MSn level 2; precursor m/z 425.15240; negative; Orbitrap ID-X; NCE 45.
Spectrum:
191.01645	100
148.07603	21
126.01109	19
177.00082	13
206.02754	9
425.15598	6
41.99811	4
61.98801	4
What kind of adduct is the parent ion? [M-H]-
Formula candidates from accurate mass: C14H26N4O11 (-0.3 ppm), C18H24ClFN6O3 (+3.4 ppm), C26H23ClN4 (-3.4 ppm), C14H30Cl2F2N4O4 (-3.6 ppm), C23H26N2O4S (-3.9 ppm); 93 CHNOPSFCl formulas within 5 ppm
Suggest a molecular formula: C23H26N2O4S
Formula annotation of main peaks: 206.02754 C10H8NO2S-, 191.01645 C10H7O2S-, 148.07603 C9H10NO-
Connectivity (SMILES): c1(OC)cccc(C(CNS(=O)(=O)c2cccc3ccccc23)N2CCOCC2)c1
